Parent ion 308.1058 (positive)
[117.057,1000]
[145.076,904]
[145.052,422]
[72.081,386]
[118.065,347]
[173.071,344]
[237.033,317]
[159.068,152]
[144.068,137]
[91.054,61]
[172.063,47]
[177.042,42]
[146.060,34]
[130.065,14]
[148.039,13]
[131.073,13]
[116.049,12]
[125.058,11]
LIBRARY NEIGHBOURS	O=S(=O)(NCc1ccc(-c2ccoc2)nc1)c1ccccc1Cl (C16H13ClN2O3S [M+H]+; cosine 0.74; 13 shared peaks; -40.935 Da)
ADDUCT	[M+H]+
NEUTRAL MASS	307.0991
FORMULA	C14H17N3O3S
RDBE	8
SMILES	c1ccc(-c2ccc(CNS(=O)(=O)N3CCCC3)cn2)o1
INSTRUMENT	Orbitrap ID-X
COLLISION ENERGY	60% (normalized)
